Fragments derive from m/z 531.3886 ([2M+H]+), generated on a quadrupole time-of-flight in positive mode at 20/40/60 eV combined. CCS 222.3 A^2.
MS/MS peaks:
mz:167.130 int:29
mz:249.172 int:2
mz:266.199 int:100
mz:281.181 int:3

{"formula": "C13H23N5O", "smiles": "CC(C)C(N)C(=O)N1CCCC(Cn2cncn2)C1"}
